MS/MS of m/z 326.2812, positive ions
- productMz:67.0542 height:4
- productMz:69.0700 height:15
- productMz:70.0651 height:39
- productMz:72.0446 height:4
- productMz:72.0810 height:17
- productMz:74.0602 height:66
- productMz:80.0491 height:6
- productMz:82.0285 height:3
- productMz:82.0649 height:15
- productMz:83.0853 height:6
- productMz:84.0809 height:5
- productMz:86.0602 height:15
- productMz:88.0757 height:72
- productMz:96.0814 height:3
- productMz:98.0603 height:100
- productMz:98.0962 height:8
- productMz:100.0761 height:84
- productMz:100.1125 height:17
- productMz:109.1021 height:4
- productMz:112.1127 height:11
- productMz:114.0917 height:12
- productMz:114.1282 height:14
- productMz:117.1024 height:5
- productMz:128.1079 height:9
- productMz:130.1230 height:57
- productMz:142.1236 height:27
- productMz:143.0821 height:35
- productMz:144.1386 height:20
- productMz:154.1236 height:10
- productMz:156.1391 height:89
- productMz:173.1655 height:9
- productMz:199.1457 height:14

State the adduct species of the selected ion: [M+H]+. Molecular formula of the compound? C18H35N3O2. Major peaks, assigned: 156.1391 C9H18NO+; 143.0821 C6H11N2O2+; 130.1230 C7H16NO+; 100.0761 C5H10NO+; 98.0603 C5H8NO+; 88.0757 C4H10NO+; 74.0602 C3H8NO+; 70.0651 C4H8N+. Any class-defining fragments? 100.0761 = methylene-morpholinium. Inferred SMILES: CC(C)CN1CCOC(CNC(=O)NCCC2CCCCC2)C1. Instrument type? Bruker timsTOF Pro 2. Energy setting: 60 eV. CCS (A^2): 191.0.
